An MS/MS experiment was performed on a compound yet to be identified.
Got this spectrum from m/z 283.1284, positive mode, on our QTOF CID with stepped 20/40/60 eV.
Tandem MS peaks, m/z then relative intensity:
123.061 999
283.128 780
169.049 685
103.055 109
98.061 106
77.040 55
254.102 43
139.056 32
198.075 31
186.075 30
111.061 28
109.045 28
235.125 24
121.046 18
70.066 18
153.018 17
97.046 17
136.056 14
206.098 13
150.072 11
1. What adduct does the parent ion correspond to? [M+H]+
2. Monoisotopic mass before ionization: 282.1202
3. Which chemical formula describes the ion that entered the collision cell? C14H20FN2OS+
4. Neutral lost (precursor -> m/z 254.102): CH3N
5. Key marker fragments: 109.045 = fluorobenzyl
6. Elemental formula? C14H19FN2OS
7. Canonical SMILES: O=C(NCc1ccc(F)cc1CSC)C1CCNC1
